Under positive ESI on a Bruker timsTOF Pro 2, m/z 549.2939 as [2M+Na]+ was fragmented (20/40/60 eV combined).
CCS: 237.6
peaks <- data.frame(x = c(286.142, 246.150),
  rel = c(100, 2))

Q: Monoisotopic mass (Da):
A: 263.1521
Q: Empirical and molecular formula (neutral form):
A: C15H21NO3
Q: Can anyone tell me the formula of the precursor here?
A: C30H42N2NaO6+
Q: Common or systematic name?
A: [1-(4-methoxybenzoyl)-3-methylpiperidin-2-yl]methanol
Q: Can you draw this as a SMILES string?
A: COc1ccc(C(=O)N2CCCC(C)C2CO)cc1
